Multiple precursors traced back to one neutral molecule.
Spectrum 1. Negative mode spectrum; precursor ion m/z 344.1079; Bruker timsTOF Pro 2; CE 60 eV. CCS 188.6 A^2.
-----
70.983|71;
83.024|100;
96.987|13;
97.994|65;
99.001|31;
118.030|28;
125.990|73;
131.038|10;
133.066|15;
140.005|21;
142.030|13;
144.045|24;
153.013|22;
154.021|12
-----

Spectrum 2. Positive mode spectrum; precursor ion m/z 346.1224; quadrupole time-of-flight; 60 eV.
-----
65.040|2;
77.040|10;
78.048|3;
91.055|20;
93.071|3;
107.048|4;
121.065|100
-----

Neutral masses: 345.1152 from 344.1079 as [M-H]-, 345.1151 from 346.1224 as [M+H]+.
1. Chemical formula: C17H19N3O3S
2. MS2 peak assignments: from the [M-H]- precursor, 153.013 C6H5N2OS-, 140.005 C5H4N2OS-, 133.066 C9H9O-, 125.990 C4H2N2OS-, 99.001 C3H3N2S-
3. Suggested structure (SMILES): COc1ccc(CN(C(=O)c2csc(NC(C)=O)n2)C2CC2)cc1
